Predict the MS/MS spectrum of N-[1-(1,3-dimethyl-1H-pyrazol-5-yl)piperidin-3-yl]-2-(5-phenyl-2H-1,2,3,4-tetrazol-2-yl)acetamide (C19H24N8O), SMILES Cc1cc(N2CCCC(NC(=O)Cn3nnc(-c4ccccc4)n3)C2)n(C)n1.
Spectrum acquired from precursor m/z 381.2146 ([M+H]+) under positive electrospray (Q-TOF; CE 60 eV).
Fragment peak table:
- Large, >30%: 83.0601, 109.0762, 110.0716, 122.0715, 124.0874, 150.1031, 178.1344
- Medium, 5-30%: 77.0387, 81.0443, 95.0606, 104.0500, 119.0605, 136.0876, 137.0993, 138.1031, 148.0873, 162.1021, 163.1096, 164.1175, 221.1397
